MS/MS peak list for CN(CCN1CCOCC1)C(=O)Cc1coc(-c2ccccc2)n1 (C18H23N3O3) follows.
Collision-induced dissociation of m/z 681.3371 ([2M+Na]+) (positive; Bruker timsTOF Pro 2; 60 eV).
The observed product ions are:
- +++ (above 30% of base peak): 352.1636
- ++ (5-30%): 167.1186, 208.0404
CCS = 252.1
